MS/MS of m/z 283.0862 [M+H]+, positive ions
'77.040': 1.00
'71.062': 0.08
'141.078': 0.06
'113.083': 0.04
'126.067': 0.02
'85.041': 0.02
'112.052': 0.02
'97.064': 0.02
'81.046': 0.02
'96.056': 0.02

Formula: C11H14N4O3S
Rdbe: 7
Smiles: CN(C)c1noc(CNS(=O)(=O)c2ccccc2)n1
Instrument: Bruker timsTOF Pro 2
Collision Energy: 60 eV
Ccs: 160.8
